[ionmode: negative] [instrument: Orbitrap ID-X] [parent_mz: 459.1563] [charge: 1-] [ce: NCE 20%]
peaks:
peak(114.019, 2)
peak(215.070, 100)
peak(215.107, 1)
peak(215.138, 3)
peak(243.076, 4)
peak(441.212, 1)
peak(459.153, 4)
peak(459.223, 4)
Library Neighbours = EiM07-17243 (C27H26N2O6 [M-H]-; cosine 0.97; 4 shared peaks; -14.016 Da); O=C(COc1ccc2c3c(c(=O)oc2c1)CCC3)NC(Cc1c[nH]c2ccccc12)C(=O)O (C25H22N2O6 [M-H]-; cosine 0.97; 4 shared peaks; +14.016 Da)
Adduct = [M-H]-
Formula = C26H24N2O6
Precursor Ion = C26H23N2O6-
Rdbe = 16
Smiles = c1cccc2c(CC(NC(=O)COc3ccc4c5c(c(=O)oc4c3)CCCC5)C(=O)O)c[nH]c12
Name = N-{[(6-oxo-7,8,9,10-tetrahydro-6H-benzo[c]chromen-3-yl)oxy]acetyl}-L-tryptophan
